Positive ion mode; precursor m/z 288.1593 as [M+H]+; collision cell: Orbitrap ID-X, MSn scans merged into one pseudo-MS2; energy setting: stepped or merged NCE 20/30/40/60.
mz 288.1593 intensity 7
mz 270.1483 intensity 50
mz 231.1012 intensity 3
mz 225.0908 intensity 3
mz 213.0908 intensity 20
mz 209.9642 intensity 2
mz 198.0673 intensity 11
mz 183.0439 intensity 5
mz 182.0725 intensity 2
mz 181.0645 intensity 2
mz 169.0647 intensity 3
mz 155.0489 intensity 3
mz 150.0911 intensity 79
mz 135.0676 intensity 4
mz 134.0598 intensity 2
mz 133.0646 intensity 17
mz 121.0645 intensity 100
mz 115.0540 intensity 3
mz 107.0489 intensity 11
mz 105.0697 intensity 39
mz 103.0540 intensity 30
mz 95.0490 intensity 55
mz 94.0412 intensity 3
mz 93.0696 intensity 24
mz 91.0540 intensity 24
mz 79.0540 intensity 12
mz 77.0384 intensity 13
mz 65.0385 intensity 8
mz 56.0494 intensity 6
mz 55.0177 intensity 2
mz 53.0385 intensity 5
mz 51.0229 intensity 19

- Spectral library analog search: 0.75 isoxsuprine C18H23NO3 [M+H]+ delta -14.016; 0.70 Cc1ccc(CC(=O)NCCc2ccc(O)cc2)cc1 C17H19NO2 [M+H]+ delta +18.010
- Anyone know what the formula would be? C17H21NO3
- What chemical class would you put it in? Phenethylamines
- 2D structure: CC(NCCc1ccc(O)cc1)C(O)c1ccc(O)cc1
- Best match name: ritodrine
